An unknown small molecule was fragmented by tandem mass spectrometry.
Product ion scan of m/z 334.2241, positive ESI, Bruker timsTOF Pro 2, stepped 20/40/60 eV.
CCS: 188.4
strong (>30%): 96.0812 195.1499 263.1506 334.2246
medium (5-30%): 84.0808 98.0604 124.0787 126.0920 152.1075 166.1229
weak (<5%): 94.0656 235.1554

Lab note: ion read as [M+H]+, so M = 334.2241 - 1.0073 = 333.2168 Da.
formula_candidates=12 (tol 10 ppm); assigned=C17H27N5O2; error=+1.0 ppm; rdbe=7
What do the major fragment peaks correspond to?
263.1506 C13H19N4O2+, loss of pyrrolidine (C4H9N)
235.1554 C12H19N4O+, loss of C5H9NO
195.1499 C11H19N2O+, loss of C6H9N3O
166.1229 C10H16NO+, loss of C7H12N4O
152.1075 C9H14NO+, loss of C8H14N4O
126.0920 C7H12NO+, loss of C10H16N4O
98.0604 C5H8NO+, loss of C12H20N4O
96.0812 C6H10N+, loss of C11H18N4O2
84.0808 C5H10N+, loss of C12H18N4O2; tetrahydropyridinium (piperidine type)
Bond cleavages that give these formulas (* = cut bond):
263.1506 *C(=O)C1CCN(CC(=O)Nc2cc(C)nn2C)CC1
235.1554 *C1CCN(CC(=O)Nc2cc(C)nn2C)CC1
195.1499 *CN1CCC(C(=O)N2CCCC2)CC1
166.1229 *CCC(CC*)C(=O)N1CCCC1
The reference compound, c1(NC(=O)CN2CCC(C(=O)N3CCCC3)CC2)cc(C)nn1C, has the formula C17H27N5O2.
